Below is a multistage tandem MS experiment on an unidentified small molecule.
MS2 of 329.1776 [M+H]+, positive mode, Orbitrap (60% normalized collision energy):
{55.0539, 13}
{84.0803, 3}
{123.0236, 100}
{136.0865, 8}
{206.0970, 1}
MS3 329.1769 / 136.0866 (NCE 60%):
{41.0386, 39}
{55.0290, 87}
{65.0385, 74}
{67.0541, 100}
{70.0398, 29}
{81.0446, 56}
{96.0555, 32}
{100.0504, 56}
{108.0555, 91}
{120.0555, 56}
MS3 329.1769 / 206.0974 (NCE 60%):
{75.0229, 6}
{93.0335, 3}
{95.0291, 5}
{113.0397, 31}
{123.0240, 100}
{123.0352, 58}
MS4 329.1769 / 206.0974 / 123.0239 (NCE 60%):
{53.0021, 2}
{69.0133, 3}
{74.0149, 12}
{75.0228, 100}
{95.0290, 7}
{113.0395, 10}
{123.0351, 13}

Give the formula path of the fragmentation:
C18H22FN4O+, minus C11H12FNO gives C7H10N3+
C18H22FN4O+, minus C6H9N3 gives C12H13FNO+, minus C5H9N gives C7H4FO+
Formula: C18H21FN4O
Smiles: O=C(c1ccccc1F)N1CCCCC1c1nncn1CC1CC1
Name: 2-[4-(CYCLOPROPYLMETHYL)-4H-1,2,4-TRIAZOL-3-YL]-1-(2-FLUOROBENZOYL)PIPERIDINE
